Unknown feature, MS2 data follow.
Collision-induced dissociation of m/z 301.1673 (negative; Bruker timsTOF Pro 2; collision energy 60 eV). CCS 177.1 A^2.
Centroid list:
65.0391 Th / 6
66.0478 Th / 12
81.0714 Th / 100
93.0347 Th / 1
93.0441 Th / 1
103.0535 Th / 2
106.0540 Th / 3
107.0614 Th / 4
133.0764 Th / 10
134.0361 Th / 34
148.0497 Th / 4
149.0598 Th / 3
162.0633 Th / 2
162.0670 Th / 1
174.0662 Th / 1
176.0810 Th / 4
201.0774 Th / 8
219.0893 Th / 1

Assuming [M-H]-, subtracting the adduct gives 301.1673 + 1.0073 = 302.1746 Da for the neutral.
Mass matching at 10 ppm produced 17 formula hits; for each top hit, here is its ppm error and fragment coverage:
C16H22N4O2 +1.0 ppm, 98%
C9H19FN10O +6.1 ppm, 98%
C14H21F3N4 +9.1 ppm, 96%
C12H18N10 +9.9 ppm, 95%
Tie-break: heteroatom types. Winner C16H22N4O2 (+1.0 ppm, RDBE 8); runner-up C9H19FN10O needs more element kinds.
Fragment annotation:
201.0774 C10H9N4O-, loss of C6H12O
134.0361 C6H4N3O-, loss of C10H17NO
133.0764 C8H9N2-, loss of C8H12N2O2
107.0614 C6H7N2-, loss of C10H14N2O2
81.0714 C6H9-, loss of C10H12N4O2
66.0478 C5H6-, loss of C11H15N4O2
65.0391 C5H5-, loss of C11H16N4O2
Possible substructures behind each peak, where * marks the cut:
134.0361 *CC(*)c1[nH]ncc1C(N)=O
81.0714 *C#CC(C)(C)C
ID: CC(C)(C)C#CC(=O)N1CCCCC1c1[nH]ncc1C(N)=O  FORMULA: C16H22N4O2
Isomers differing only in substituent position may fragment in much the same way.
